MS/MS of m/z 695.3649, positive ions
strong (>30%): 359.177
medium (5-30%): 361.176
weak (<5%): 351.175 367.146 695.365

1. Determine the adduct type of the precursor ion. [2M+Na]+
2. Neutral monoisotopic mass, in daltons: 336.1871
3. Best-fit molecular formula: C18H28N2O2S
4. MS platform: Bruker timsTOF Pro 2
5. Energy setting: 20 eV
6. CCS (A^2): 270.4
